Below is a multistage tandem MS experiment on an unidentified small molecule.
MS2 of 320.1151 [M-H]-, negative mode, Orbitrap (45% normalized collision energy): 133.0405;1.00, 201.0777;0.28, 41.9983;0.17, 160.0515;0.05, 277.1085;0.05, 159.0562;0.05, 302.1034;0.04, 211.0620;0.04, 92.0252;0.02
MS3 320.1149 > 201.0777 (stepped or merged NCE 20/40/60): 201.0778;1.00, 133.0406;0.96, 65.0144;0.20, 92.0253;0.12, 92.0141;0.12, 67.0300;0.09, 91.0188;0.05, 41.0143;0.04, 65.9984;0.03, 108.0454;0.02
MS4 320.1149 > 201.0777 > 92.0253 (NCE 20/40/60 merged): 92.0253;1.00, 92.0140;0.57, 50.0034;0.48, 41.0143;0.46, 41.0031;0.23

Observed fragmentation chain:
C17H14N5O2- -(C7H5NO)-> C10H9N4O- -(C6H7NO)-> C4H2N3-
{"formula": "C17H15N5O2", "smiles": "NC(=O)c1ccccc1Nc1ccnc(Nc2cccc(O)c2)n1"}
